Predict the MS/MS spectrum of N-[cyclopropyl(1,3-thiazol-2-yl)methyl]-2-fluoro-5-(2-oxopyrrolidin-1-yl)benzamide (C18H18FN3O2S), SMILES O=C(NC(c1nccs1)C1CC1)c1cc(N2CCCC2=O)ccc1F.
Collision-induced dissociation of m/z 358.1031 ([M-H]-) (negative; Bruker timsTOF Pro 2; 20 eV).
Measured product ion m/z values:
<mzs>83.9915 158.0621 178.0673 179.0287 338.0971 358.1030</mzs>
<intensities>22 4 68 72 51 100</intensities>
<annotation>"C3H2NS-" "" "C10H9FNO-" "C8H7N2OS-" "C18H16N3O2S-" "C18H17FN3O2S-"</annotation>
